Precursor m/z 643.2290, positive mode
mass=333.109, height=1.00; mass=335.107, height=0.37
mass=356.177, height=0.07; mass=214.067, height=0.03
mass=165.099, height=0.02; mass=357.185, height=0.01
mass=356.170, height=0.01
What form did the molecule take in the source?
[2M+Na]+
Molecular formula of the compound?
C14H19ClN4O2
Deduced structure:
CCN1CCCN(C(=O)c2[nH]nc(C3CC3)c2Cl)CC1=O
Instrument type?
Bruker timsTOF Pro 2
CE:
60 eV
Collision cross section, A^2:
250.9
